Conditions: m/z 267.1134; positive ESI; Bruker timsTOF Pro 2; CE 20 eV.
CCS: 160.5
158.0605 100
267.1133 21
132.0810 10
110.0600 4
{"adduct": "[M+H]+", "formula": "C16H14N2O2", "smiles": "Cc1[nH]c2ccccc2c1C(=O)Nc1ccccc1O"}
